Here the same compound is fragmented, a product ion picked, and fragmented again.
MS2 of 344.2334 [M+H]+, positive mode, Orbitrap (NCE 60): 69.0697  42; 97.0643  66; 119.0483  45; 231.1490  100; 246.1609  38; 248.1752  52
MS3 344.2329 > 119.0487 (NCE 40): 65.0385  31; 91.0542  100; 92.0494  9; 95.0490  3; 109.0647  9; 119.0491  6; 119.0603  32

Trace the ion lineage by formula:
C20H30N3O2+ -(C12H23N3O)-> C8H7O+
FORMULA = C20H29N3O2
SMILES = CC1(C)CC1C(=O)N1CCC(c2nccc(C3CCOCC3)n2)CC1
